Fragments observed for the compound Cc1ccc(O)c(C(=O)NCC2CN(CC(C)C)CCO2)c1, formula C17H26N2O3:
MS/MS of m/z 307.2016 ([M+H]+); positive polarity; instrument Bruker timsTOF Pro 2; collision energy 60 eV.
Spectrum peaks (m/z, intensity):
strong (>30%): 77.039 79.054 107.050 135.045
medium (5-30%): 88.076 100.076 156.139
weak (<5%): 70.066 74.060 114.091 130.123
